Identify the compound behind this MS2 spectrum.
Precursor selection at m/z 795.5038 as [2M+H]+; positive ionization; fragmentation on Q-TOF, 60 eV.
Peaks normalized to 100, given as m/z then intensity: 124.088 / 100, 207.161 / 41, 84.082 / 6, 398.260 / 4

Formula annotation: C22H31N5O2
Predicted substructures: methoxy; urea; benzene ring; piperidine
Suggested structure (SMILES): COc1ccc(C)cc1CCNC(=O)N1CCCCC1c1nnc2n1CCCC2
